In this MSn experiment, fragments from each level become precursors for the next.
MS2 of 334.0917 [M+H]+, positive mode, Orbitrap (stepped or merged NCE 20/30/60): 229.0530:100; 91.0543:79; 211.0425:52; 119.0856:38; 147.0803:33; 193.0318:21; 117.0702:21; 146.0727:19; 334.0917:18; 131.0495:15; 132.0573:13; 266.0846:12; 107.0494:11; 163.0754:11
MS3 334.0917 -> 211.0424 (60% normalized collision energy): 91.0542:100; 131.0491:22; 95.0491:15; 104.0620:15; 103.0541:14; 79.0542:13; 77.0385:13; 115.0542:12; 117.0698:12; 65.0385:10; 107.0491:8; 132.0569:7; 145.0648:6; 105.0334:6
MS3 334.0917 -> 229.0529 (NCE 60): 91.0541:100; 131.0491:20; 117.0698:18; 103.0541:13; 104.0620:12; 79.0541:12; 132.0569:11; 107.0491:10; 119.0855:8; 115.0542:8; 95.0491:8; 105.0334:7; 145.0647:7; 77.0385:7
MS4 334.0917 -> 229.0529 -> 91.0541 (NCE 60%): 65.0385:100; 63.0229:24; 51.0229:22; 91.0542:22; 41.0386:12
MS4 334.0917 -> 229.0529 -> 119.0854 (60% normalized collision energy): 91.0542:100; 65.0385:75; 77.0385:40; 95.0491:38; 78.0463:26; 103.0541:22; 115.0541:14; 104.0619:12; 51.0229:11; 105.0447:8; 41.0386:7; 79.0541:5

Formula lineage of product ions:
C14H18F2NO4S+ -(C4H7F2NO)-> C10H11O3S+
FORMULA	C14H17F2NO4S
SMILES	CC1(C)Cc2cccc(S(=O)(=O)N3CC(OC(F)F)C3)c2O1
